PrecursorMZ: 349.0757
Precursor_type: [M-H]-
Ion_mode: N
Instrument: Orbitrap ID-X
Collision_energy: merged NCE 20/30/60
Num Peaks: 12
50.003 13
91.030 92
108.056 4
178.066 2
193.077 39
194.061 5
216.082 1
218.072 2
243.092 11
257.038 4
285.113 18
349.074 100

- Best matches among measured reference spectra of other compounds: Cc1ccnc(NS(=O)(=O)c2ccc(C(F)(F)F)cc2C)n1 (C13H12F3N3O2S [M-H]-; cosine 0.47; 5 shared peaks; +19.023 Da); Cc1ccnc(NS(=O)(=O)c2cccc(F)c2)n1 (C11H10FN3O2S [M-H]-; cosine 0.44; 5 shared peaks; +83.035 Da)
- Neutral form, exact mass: 350.0837
- Formulas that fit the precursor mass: C12H21F3O4S2 (-1.0 ppm), C11H17F3O9 (+1.5 ppm), C18H14N4O2S (-2.2 ppm), C12H25Cl2O5P (+3.7 ppm), C9H13F2N8O3P (+3.8 ppm); 59 CHNOPSFCl formulas within 5 ppm
- What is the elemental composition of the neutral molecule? C18H14N4O2S
- Double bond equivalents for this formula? 14
- What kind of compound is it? Benzenoids > Benzene and substituted derivatives > Biphenyls and derivatives
- Translate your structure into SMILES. N#Cc1ccc(-c2ccc(S(=O)(=O)Nc3cccc(N)n3)cc2)cc1
